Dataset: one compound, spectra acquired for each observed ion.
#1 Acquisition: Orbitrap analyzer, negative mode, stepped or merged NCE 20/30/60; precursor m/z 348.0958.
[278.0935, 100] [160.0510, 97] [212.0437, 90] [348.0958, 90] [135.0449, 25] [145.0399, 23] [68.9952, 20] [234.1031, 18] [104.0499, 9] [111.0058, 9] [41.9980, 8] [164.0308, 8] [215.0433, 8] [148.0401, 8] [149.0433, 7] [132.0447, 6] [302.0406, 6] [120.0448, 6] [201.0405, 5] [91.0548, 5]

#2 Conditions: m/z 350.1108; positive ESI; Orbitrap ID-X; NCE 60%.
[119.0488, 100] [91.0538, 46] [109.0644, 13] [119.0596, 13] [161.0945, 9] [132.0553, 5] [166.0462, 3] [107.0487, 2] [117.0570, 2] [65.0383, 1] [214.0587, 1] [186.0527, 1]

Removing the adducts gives 349.1031 from 348.0958 as [M-H]-, 349.1035 from 350.1108 as [M+H]+.
Question: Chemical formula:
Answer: C17H14F3N3O2
Question: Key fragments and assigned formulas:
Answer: from the [M+H]+ precursor, 132.0553 C7H6N3+, 119.0488 C8H7O+, 91.0538 C7H7+
Question: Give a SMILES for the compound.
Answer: Cc1cccc(C(=O)N2N=C(c3ccncc3)CC2(O)C(F)(F)F)c1
